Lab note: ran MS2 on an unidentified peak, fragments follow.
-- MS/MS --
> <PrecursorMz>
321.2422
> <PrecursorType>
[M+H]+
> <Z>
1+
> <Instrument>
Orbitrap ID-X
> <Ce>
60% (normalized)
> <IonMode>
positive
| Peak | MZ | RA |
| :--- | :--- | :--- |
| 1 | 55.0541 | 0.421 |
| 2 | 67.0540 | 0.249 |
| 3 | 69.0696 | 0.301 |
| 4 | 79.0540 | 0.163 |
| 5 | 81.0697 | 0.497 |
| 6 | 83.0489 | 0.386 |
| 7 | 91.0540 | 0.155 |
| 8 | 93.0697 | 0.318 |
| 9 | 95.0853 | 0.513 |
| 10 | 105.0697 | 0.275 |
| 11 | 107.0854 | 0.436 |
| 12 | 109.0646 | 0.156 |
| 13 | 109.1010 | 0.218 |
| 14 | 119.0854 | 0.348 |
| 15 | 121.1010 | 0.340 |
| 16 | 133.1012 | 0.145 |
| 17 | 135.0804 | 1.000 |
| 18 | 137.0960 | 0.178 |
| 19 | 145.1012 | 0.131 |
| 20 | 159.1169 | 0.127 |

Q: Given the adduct [M+H]+, what is the neutral mass? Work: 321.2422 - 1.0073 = 320.2349 Da.
Considering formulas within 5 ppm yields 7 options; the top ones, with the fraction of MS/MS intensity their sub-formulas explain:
C18H34F2S 0.0 ppm, 35%
C20H32O3 -0.7 ppm, 100%
C14H33N4O2P +2.5 ppm, 41%
C13H32N6OS -2.8 ppm, 41%
C13H29FN6O2 +4.1 ppm, 41%
In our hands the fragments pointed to C20H32O3: -0.7 ppm, RDBE 5.
Peak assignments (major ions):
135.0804 C9H11O+, loss of C11H22O2
121.1010 C9H13+, loss of C11H20O3
119.0854 C9H11+, loss of C11H22O3
107.0854 C8H11+, loss of C12H22O3
95.0853 C7H11+, loss of C13H22O3
93.0697 C7H9+, loss of C13H24O3
83.0489 C5H7O+, loss of C15H26O2
81.0697 C6H9+, loss of C14H24O3
55.0541 C4H7+, loss of C16H26O3
Candidate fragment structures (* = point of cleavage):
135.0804 *CC1(C)C(C)=CC(=O)CC1*
What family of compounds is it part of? Lipids and lipid-like molecules > Prenol lipids > Diterpenoids
Most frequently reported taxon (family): Asteraceae
Answer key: DITERPENE DERIV 329 (C20H32O3); SMILES CC1=CC(=O)CC2C1(C)CCC(C)C2(C)CCC(C)CC(=O)O
